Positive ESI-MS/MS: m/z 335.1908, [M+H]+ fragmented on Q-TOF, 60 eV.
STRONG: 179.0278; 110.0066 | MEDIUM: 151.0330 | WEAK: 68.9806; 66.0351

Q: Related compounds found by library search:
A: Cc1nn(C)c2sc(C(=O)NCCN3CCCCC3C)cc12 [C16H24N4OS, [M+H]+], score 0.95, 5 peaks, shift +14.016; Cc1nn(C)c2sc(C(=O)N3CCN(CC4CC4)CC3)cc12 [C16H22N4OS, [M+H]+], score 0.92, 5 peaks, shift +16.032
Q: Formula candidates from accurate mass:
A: C12H21F3N8 (-1.8 ppm), C17H26N4OS (+2.4 ppm), C16H31ClN2OS (-3.1 ppm); 29 CHNOPSFCl formulas within 10 ppm
Q: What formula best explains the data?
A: C17H26N4OS
Q: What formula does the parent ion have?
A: C17H27N4OS+
Q: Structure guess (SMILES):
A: Cc1nn(C)c2sc(C(=O)NCC(C)N3CCC(C)CC3)cc12
